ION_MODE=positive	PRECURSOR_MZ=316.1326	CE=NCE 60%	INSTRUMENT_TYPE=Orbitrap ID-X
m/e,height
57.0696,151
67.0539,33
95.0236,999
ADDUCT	[M+H]+
CANDIDATE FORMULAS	C13H21N3O4S (+0.1 ppm), C13H18F5NO2 (-1.4 ppm), C11H23FNO6P (+2.0 ppm), C16H20F3NS (-4.9 ppm); 20 CHNOPSFCl formulas within 5 ppm
FORMULA	C13H21N3O4S
PRECURSOR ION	C13H22N3O4S+
SMILES	CC(C)(C)n1cc(C(=O)NS(=O)(=O)C2CCCOC2)cn1
